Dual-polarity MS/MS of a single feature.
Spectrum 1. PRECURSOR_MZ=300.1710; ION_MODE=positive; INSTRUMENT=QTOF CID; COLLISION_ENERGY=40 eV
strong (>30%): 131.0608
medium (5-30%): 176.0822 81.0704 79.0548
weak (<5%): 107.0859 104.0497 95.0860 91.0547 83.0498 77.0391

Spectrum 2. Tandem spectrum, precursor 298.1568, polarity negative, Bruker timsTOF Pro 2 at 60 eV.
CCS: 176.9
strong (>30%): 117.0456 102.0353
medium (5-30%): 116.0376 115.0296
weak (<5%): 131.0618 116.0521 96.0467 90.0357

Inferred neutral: 299.1637 from 300.1710 as [M+H]+, 299.1641 from 298.1568 as [M-H]-
FORMULA	C17H21N3O2
FRAGMENTS	from the [M-H]- precursor, 117.0456 C7H5N2-; 116.0376 C7H4N2-; 115.0296 C7H3N2-; 102.0353 C7H4N-
SMILES	C=CCC1(NC(=O)CNc2ccc(C#N)cc2)CCOCC1
NAME	2-[(4-cyanophenyl)amino]-N-[4-(prop-2-en-1-yl)oxan-4-yl]acetamide
